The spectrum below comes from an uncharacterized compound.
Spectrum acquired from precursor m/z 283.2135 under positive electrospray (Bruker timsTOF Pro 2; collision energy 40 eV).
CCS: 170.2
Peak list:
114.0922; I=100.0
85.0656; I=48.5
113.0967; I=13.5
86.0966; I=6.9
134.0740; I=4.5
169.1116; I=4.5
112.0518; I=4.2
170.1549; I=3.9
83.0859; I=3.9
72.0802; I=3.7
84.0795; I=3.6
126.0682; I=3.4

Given [M+H]+, one obtains M = 283.2135 - 1.0073 = 282.2062 Da.
Mass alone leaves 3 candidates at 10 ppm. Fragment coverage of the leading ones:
C11H27FN4O3 -1.8 ppm, 11%
C14H26N4O2 +2.3 ppm, 100%
C9H27ClN8 +5.3 ppm, 8%
C14H26N4O2 was retained as the molecular formula: +2.3 ppm, RDBE 4, best fragment agreement.
Consistent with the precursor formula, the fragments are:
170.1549 C10H20NO+, loss of C4H7N3O
114.0922 C6H12NO+, loss of C8H15N3O
113.0967 C7H13O+, loss of C7H14N4O
112.0518 C4H6N3O+, loss of C10H21NO
86.0966 C5H12N+, loss of C9H15N3O2
85.0656 C5H9O+, loss of C9H18N4O
83.0859 C6H11+, loss of C8H16N4O2
Rough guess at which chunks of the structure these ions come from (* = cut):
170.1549 *CN(CC)C1CCOC(C)(C)C1
113.0967 *C1CCOC(C)(C)C1
112.0518 *c1nc(N(C)C)no1
It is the C14H26N4O2 compound drawn as n1oc(CN(CC)C2CCOC(C)(C)C2)nc1N(C)C.
